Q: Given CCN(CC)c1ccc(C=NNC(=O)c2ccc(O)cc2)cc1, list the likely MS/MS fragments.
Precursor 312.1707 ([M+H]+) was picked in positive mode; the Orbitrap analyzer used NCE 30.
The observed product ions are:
peak_mz:121.0284, int:12, annotation:C7H5O2+ | peak_mz:131.0604, int:10, annotation:C8H7N2+ | peak_mz:137.0471, int:2, annotation:C7H7NO2+ | peak_mz:138.0550, int:7, annotation:C7H8NO2+ | peak_mz:146.0839, int:53, annotation:C9H10N2+ | peak_mz:147.0918, int:3, annotation:C9H11N2+ | peak_mz:148.1121, int:8, annotation:C10H14N+ | peak_mz:150.1278, int:4, annotation:C10H16N+ | peak_mz:159.0917, int:2, annotation:C10H11N2+ | peak_mz:173.1074, int:2, annotation:C11H13N2+ | peak_mz:175.1231, int:100, annotation:C11H15N2+ | peak_mz:176.1310, int:3, annotation:C11H16N2+ | peak_mz:192.1495, int:29, annotation:C11H18N3+ | peak_mz:283.1319, int:7, annotation:C16H17N3O2+ | peak_mz:312.1708, int:35, annotation:C18H22N3O2+
